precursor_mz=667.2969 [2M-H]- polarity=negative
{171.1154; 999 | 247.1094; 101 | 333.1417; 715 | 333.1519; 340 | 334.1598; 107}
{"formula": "C17H22N2O5", "smiles": "C1CN(C(C)CC(=O)O)CCN1C(=O)Cc1ccc2c(c1)OCO2", "instrument": "Bruker timsTOF Pro 2", "collision_energy": "20/40/60 eV combined", "ccs": "245.4"}
